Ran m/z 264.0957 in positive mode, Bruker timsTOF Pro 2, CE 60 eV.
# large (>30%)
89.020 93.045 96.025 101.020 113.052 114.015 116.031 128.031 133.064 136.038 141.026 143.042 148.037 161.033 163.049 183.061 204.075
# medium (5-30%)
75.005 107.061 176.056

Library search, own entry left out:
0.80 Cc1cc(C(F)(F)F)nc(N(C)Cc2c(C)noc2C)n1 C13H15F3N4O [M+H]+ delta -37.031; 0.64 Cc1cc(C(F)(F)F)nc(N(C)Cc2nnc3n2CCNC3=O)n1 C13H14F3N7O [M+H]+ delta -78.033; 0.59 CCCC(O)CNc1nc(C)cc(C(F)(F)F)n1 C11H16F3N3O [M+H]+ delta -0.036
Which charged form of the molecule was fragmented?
[M+H]+
What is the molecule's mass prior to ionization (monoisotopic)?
263.0882
Formulas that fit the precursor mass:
C10H12F3N3O2 (+1.0 ppm), C8H17N5OS2 (+3.7 ppm), C10H15F2N3OS (-7.5 ppm), C16H10FN3 (+9.7 ppm); 17 CHNOPSFCl formulas within 10 ppm
Molecular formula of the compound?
C10H12F3N3O2
Fragment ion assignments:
204.075 C8H9F3N3+, 163.049 C6H6F3N2+, 161.033 C6H4F3N2+, 143.042 C6H5F2N2+, 141.026 C6H3F2N2+, 128.031 C6H4F2N+, 107.061 C6H7N2+, 93.045 C5H5N2+
Can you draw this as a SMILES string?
Cc1cc(C(F)(F)F)nc(N(C)CCC(=O)O)n1
